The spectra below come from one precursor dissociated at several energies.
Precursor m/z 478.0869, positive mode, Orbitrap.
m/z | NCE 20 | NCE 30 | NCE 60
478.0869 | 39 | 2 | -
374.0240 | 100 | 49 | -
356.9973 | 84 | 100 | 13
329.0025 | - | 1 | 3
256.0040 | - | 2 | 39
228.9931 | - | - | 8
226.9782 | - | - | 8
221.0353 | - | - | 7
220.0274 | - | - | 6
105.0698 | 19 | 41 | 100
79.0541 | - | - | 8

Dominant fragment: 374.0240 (C13H14Cl2N5O2S+) at low energy, 105.0698 (C8H9+) at high energy.
1. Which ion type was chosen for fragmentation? [M+H]+
2. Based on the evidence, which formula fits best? C21H21Cl2N5O2S
3. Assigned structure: CC(NC(=O)CSc1nnc(CC(=O)Nc2ccc(Cl)c(Cl)c2)n1C)c1ccccc1
